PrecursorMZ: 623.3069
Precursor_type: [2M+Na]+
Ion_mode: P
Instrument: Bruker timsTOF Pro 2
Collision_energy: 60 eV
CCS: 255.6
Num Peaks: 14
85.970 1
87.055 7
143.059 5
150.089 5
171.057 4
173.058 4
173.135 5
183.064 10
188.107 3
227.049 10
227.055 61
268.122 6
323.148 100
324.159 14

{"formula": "C16H20N4O2", "smiles": "O=C(OCC1CCCCC1)c1cn(Cc2cccnc2)nn1", "name": "cyclohexylmethyl 1-[(pyridin-3-yl)methyl]-1H-1,2,3-triazole-4-carboxylate"}
